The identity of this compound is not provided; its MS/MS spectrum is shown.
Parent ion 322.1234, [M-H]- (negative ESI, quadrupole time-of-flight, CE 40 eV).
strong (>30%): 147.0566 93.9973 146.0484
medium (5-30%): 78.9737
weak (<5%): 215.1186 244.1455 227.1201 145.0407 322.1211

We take [M-H]-, so the intact neutral weighs 322.1234 + 1.0073 = 323.1307 Da.
Of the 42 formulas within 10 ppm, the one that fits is C15H21N3O3S (+1.0 ppm, RDBE 7).
How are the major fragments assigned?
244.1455 C14H18N3O-, loss of CH2O2S
215.1186 C13H15N2O-, loss of C2H5NO2S
147.0566 C8H7N2O-, loss of C7H13NO2S
146.0484 C8H6N2O-, loss of C7H14NO2S
93.9973 CH4NO2S-, loss of C14H16N2O
78.9737 HNO2S-, loss of C15H19N2O
Substructure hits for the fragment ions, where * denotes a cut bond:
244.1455 *NCC1CCN(c2nc3cc(C)ccc3o2)CC1
215.1186 *C1CCN(c2nc3cc(C)ccc3o2)CC1
147.0566 *N(*)c1nc2cc(C)ccc2o1
146.0484 *N(*)c1nc2cc(C)ccc2o1
The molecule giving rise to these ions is Cc1ccc2oc(N3CCC(CNS(C)(=O)=O)CC3)nc2c1 (C15H21N3O3S).
